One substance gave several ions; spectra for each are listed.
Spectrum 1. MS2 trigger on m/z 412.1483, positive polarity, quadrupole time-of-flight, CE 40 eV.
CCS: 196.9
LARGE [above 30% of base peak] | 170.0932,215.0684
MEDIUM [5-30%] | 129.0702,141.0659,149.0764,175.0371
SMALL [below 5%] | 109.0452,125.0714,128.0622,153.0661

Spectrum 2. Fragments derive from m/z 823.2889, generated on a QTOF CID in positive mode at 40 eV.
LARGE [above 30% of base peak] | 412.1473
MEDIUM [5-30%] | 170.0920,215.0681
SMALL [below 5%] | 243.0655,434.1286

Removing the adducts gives 411.1410 from 412.1483 as [M+H]+; 411.1408 from 823.2889 as [2M+H]+.
FORMULA: C19H20F3N3O4
FRAGMENTS: from the [2M+H]+ precursor, 412.1473 C19H21F3N3O4+; 215.0681 C11H10F3O+; 170.0920 C7H12N3O2+
SMILES: O=C1NC(=O)C2(CCCN(C(=O)C3CC(c4ccc(OC(F)(F)F)cc4)C3)C2)N1
NAME: 7-{3-[4-(trifluoromethoxy)phenyl]cyclobutanecarbonyl}-1,3,7-triazaspiro[4.5]decane-2,4-dione
